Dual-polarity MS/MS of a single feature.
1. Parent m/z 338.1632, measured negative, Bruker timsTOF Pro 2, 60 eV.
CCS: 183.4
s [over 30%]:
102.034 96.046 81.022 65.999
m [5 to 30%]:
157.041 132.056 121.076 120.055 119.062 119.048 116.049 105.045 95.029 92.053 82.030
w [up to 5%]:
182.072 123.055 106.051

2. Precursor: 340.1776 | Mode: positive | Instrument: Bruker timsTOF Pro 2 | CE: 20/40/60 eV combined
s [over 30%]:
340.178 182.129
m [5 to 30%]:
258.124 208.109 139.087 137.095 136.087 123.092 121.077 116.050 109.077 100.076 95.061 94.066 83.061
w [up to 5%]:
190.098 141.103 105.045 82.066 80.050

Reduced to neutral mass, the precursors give 339.1705 from 338.1632 as [M-H]-; 339.1703 from 340.1776 as [M+H]+.
FORMULA: C18H21N5O2
FRAGMENTS: from the [M-H]- precursor, 157.041 C9H5N2O-, 102.034 C7H4N-, 96.046 C5H6NO-, 92.053 C6H6N-, 65.999 C3NO-
SMILES: Cn1cc(C2(C)CN(C(=O)NCc3cccc(C#N)c3)CCO2)cn1
